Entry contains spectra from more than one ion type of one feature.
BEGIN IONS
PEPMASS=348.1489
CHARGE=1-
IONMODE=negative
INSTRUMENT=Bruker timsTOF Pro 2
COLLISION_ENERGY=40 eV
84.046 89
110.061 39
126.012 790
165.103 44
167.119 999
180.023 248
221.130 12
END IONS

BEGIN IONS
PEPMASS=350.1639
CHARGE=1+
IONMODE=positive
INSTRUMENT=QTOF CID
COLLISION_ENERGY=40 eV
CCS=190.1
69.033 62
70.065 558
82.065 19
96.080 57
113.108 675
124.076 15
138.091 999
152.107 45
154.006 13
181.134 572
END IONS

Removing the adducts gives 349.1562 from 348.1489 as [M-H]-, 349.1566 from 350.1639 as [M+H]+.
Molecular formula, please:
C18H24ClN3O2
Peak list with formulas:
from the [M-H]- precursor, 180.023 C9H7ClNO-; 167.119 C9H15N2O-; 165.103 C9H13N2O-; 126.012 C6H5ClN-; 84.046 C4H6NO-
Best-matching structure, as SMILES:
O=C(CCN1CCC(NC(=O)C2CC2)CC1)Nc1ccc(Cl)cc1
